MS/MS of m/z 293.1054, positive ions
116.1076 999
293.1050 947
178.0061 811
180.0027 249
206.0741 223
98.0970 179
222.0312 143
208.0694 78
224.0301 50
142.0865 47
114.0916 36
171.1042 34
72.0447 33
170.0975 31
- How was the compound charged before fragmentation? [M+H]+
- Formula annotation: C15H17ClN2O2
- Annotated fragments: 222.0312 C11H9ClNO2+, 178.0061 C9H5ClNO+, 142.0865 C7H12NO2+, 116.1076 C6H14NO+, 114.0916 C6H12NO+, 98.0970 C6H12N+, 72.0447 C3H6NO+
- Write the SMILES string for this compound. CC1(C)CN(C(=O)c2[nH]c3ccccc3c2Cl)CCO1
- Instrument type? Bruker timsTOF Pro 2
- Collision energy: 20 eV
- CCS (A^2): 164.2
